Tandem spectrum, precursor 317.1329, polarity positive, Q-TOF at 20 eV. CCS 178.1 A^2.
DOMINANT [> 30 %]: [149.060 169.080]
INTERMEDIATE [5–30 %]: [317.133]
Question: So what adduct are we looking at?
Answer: [M+H]+
Question: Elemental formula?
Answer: C17H20N2O2S
Question: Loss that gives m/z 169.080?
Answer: C9H8O2
Question: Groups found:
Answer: amide, phenol, benzene ring, piperidine, thiazole
Question: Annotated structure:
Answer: c1(C2CCN(C(=O)c3ccc(O)c(CC)c3)CC2)nccs1
